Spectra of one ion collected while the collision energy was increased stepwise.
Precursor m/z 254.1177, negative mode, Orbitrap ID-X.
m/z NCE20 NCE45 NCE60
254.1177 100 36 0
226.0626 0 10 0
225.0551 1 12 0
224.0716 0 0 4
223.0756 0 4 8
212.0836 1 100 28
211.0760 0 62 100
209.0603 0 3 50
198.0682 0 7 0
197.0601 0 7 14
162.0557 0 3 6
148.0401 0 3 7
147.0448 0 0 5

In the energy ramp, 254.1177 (C16H16NO2-) starts as the base peak and 211.0760 (C14H11O2-) ends as it.
Ionization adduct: [M-H]-
What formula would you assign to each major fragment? 212.0836 C14H12O2-; 211.0760 C14H11O2-; 209.0603 C14H9O2-; 197.0601 C13H9O2-
Provide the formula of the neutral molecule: C16H17NO2
Identify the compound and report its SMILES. Oc1cc2c(cc1O)C(c1ccccc1)CNCC2
